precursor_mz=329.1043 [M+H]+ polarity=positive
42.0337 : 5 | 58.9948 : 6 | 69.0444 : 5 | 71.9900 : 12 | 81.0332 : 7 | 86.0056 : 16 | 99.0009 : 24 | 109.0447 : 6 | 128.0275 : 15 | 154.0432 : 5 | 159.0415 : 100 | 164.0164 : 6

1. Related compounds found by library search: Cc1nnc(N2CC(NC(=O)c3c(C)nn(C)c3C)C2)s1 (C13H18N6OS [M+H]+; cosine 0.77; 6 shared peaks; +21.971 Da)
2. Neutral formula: C14H15F3N4S
3. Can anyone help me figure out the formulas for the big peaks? 159.0415 C8H6F3+, 154.0432 C6H8N3S+, 128.0275 C4H6N3S+, 109.0447 C7H6F+, 99.0009 C3H3N2S+
4. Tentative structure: Cc1nnc(N2CC(NCc3cccc(C(F)(F)F)c3)C2)s1
5. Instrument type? Orbitrap ID-X
6. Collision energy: NCE 60%
